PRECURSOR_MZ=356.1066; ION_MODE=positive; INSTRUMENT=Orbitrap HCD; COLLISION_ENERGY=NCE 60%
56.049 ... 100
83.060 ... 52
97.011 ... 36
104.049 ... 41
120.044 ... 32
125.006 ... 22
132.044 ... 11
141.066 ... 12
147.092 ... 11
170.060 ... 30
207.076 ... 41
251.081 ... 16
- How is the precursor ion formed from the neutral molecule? [M+H]+
- MolecularFormula: C18H17N3O3S
- Main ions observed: 170.060 C11H8NO+; 125.006 C6H5OS+; 120.044 C7H6NO+; 97.011 C5H5S+; 83.060 C4H7N2+
- Substructure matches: lactam; thioether; benzene ring; furan; pyrazole
- Elucidated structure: Cc1c(N2C(=O)CSC2c2ccco2)c(=O)n(-c2ccccc2)n1C
